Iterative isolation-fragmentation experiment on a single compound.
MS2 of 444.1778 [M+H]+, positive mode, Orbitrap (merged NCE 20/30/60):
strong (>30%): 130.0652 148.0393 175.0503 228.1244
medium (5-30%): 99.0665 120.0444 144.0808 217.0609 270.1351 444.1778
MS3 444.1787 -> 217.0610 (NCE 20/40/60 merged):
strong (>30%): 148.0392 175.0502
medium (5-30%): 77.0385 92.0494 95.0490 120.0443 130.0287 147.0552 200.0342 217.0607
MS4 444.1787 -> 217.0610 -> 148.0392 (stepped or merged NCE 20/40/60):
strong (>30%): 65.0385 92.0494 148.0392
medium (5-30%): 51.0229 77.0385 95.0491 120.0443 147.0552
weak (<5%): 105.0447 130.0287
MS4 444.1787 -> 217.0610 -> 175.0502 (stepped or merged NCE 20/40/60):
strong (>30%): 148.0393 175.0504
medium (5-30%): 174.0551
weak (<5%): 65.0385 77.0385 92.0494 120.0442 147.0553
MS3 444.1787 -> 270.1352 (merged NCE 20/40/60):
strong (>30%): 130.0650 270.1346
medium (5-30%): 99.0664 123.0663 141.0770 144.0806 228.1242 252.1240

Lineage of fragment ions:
C23H22N7O3+ -(C12H13N5)-> C11H9N2O3+ -(C3H3NO)-> C8H6NO2+
C23H22N7O3+ -(C12H13N5)-> C11H9N2O3+ -(C2H2O)-> C9H7N2O2+
C23H22N7O3+ -(C9H6N2O2)-> C14H16N5O+
Question: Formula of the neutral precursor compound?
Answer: C23H21N7O3
Question: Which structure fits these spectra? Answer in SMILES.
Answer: O=C(CC1NC(=O)c2ccccc2NC1=O)Nc1n[nH]c(CCc2c[nH]c3ccccc23)n1
